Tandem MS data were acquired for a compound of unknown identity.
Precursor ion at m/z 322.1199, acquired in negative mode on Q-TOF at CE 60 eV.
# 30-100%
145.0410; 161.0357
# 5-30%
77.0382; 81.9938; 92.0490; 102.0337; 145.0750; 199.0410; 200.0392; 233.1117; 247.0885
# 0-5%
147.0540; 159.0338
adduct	[M-H]-
formula	C18H17N3O3
name	2-(2,4-dioxo-1,2,3,4-tetrahydroquinazolin-1-yl)-N-[(4-methylphenyl)methyl]acetamide
smiles	Cc1ccc(CNC(=O)Cn2c(=O)[nH]c(=O)c3ccccc32)cc1
